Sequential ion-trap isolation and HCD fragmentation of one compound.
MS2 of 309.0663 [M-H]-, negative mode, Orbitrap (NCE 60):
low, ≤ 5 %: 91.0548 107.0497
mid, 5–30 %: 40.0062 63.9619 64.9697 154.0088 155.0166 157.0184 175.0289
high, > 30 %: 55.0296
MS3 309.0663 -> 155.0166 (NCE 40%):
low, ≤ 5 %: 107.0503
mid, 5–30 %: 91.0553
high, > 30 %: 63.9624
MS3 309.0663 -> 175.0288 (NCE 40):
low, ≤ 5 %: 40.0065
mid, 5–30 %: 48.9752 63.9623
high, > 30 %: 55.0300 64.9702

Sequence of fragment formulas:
C12H13N4O4S- -(C5H6N4O2)-> C7H7O2S-
C12H13N4O4S- -(C8H6O2)-> C4H7N4O2S-
Question: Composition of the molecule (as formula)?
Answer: C12H14N4O4S
Question: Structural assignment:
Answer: Cc1cc(S(=O)(=O)NCc2nncn2C)ccc1C(=O)O
Question: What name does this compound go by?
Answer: 2-methyl-4-{[(4-methyl-4H-1,2,4-triazol-3-yl)methyl]sulfamoyl}benzoic acid
